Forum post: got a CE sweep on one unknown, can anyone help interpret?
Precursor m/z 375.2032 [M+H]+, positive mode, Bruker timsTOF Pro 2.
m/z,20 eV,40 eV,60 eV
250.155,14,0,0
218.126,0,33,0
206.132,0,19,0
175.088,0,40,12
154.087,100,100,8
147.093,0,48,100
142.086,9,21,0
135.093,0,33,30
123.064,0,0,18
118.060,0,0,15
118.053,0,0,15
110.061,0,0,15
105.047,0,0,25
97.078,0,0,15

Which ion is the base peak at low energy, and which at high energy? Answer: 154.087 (C8H12NO2+) and 147.093 (C9H11N2+), respectively.
Write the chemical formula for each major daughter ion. 250.155 C13H20N3O2+, 206.132 C11H16N3O+, 175.088 C10H11N2O+, 154.087 C8H12NO2+, 147.093 C9H11N2+, 142.086 C7H12NO2+, 135.093 C8H11N2+, 118.053 C7H6N2+
Determine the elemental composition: C19H26N4O4
Assigned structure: COCCN1C(=O)CC(CNC(=O)c2cocc2C)C1c1cnn(C)c1C
